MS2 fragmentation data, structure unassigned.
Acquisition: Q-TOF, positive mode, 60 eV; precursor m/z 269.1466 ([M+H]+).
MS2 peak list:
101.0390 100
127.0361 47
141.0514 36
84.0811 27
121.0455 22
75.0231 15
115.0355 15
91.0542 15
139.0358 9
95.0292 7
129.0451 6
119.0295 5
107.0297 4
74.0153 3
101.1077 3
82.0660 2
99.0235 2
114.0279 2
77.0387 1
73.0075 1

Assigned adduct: [M+H]+. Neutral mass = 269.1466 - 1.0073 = 268.1393 Da.
Entry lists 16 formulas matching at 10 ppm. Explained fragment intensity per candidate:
C9H16N8O2 -1.1 ppm, 52%
C14H18F2N2O +2.3 ppm, 97%
C14H21FN2S -6.1 ppm, 63%
C17H17FN2 +6.5 ppm, 66%
C7H15F3N8 +8.0 ppm, 64%
m/z 127.0361 fits C7H5F2+ from C14H18F2N2O but has no sub-formula in C17H17FN2.
On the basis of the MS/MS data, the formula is C14H18F2N2O (+2.3 ppm; 6 rings and double bonds).
Taking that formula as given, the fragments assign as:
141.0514 C8H7F2+, loss of C6H12N2O
139.0358 C8H5F2+, loss of C6H14N2O
127.0361 C7H5F2+, loss of C7H14N2O
115.0355 C6H5F2+, loss of C8H14N2O
101.0390 C8H5+, loss of C6H14F2N2O
95.0292 C6H4F+, loss of C8H15FN2O
91.0542 C7H7+, loss of C7H12F2N2O; benzyl/tropylium
84.0811 C5H10N+, loss of C9H9F2NO
75.0231 C6H3+, loss of C8H16F2N2O
Best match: NCC1CCN(C(=O)CCc2cccc(F)c2F)C1 [C14H18F2N2O]
